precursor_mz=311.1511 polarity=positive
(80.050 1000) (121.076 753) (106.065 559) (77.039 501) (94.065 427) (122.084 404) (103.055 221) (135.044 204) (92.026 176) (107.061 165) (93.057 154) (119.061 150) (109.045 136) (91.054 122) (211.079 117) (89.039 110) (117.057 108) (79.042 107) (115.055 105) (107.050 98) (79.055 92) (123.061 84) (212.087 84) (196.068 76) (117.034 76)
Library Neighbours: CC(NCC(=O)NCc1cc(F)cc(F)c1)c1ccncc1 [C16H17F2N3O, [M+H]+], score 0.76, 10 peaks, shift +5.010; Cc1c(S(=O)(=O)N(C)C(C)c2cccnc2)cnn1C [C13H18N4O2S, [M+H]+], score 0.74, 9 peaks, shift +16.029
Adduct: [M+H]+
Formula: C17H18N4O2
Fragments: 122.084 C7H10N2+, 121.076 C7H9N2+, 107.061 C6H7N2+, 106.065 C7H8N+, 94.065 C6H8N+, 93.057 C6H7N+, 80.050 C5H6N+, 77.039 C6H5+
Diagnostic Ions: 77.039 = phenyl
Smiles: COc1ccc(-c2nc(CNC(C)c3ccncc3)no2)cc1
Name: {[5-(4-methoxyphenyl)-1,2,4-oxadiazol-3-yl]methyl}[1-(pyridin-4-yl)ethyl]amine
Instrument: Bruker timsTOF Pro 2
Collision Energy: 60 eV
Ccs: 175.4
